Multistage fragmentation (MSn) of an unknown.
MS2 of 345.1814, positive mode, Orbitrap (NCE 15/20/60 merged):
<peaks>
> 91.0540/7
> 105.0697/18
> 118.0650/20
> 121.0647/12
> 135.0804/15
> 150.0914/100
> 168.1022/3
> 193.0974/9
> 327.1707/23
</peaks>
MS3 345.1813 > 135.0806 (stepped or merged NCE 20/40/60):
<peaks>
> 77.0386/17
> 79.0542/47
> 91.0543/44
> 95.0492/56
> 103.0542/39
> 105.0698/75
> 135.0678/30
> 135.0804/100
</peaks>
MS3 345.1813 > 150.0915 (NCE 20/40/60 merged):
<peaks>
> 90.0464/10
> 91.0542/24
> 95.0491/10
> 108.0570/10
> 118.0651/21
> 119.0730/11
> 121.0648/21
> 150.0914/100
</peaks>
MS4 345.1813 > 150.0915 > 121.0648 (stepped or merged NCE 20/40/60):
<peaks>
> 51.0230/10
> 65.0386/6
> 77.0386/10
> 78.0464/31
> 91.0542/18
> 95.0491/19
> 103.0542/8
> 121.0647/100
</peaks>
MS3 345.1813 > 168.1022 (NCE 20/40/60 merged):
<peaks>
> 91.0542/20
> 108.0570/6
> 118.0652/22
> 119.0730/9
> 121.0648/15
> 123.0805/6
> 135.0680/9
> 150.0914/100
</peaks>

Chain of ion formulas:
C19H25N2O4+ -(C10H14N2O3)-> C9H11O+
C19H25N2O4+ -(C10H13NO3)-> C9H12NO+ -(CH3N)-> C8H9O+
C19H25N2O4+ -(C10H11NO2)-> C9H14NO2+
Q: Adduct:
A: [M+H]+
Q: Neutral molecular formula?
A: C19H24N2O4
Q: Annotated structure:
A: COc1cccc(C(O)CNC(=O)NC(C)c2cccc(OC)c2)c1
